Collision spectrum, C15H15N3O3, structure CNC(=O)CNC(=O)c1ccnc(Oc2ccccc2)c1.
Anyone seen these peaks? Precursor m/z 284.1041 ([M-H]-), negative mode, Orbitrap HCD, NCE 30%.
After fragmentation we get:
dominant at m/z 113.035.
intermediate at m/z 41.998 85.040 93.034 170.061 227.082 253.061 284.104.
